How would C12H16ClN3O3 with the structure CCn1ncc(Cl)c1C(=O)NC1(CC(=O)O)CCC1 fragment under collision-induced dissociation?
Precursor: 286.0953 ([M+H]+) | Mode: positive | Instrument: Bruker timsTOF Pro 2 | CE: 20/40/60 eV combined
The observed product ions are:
(103.0066,15.2) C3H4ClN2+
(128.9859,100.0) C4H2ClN2O+
(146.0121,30.0) C4H5ClN3O+
(157.0171,22.1) C6H6ClN2O+
(174.0433,13.6) C6H9ClN3O+
(198.0439,12.3) C8H9ClN3O+
(226.0745,29.4) C10H13ClN3O+
(286.0958,92.9) C12H17ClN3O3+
CCS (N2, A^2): 163.9
